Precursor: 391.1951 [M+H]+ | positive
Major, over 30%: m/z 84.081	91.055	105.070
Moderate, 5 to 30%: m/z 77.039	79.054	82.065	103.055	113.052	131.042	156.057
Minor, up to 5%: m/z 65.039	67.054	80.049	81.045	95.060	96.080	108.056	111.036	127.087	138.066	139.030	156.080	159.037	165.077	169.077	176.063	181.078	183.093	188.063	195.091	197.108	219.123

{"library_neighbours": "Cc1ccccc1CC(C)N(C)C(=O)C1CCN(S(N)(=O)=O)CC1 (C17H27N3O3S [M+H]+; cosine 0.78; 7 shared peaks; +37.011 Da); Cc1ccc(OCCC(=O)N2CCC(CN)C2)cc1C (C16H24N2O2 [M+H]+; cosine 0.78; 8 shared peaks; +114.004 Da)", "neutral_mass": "390.1867", "formula": "C20H24F2N4O2", "precursor_ion": "C20H25F2N4O2+", "diagnostic_ions": "91.055 = benzyl/tropylium, 84.081 = tetrahydropyridinium (piperidine type), 77.039 = phenyl", "groups": "amide; benzene ring; piperidine; pyrazole", "smiles": "O=C(Cn1ccc(C(F)F)n1)NC1CCN(C(=O)CCc2ccccc2)CC1", "instrument": "Bruker timsTOF Pro 2", "collision_energy": "60 eV", "ccs": "185.5"}
